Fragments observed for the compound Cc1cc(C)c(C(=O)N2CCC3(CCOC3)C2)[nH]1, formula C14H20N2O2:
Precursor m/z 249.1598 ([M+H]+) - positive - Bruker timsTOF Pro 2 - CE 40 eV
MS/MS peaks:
strong: 122.060. medium: 128.107,111.080,94.066,91.055,81.070,79.054,77.038,67.054. weak: 126.054,93.070,82.066.
CCS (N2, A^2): 158.0
